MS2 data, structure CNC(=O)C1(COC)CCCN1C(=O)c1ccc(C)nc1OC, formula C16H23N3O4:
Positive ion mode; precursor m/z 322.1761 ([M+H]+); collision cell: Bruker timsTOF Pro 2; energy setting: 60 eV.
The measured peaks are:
<peaks>
	65.0387[14]
	79.0414[5]
	80.0493[12]
	82.0654[11]
	92.0496[100]
	94.0654[12]
	107.0368[8]
	108.0445[17]
	114.0917[14]
	120.0448[29]
	122.0603[8]
	136.0399[37]
	150.0555[67]
</peaks>
CCS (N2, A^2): 174.4
